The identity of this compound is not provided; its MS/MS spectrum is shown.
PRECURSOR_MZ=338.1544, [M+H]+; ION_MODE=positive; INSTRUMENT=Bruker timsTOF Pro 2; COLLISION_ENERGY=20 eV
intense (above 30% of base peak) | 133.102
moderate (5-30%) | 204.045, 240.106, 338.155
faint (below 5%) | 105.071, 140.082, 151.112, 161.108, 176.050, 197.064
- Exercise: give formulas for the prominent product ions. 240.106 C12H18NO2S+; 197.064 C10H13O2S+; 133.102 C10H13+
- Deduce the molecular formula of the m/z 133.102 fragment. C10H13+
- Lost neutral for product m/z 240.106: C4H6N2O
- Molecular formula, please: C16H23N3O3S
- Present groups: sulfonamide; benzene ring
- Top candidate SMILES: CCc1noc(CN(C)S(=O)(=O)c2c(C)c(C)cc(C)c2C)n1
- Title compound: N-[(3-ethyl-1,2,4-oxadiazol-5-yl)methyl]-N,2,3,5,6-pentamethylbenzene-1-sulfonamide
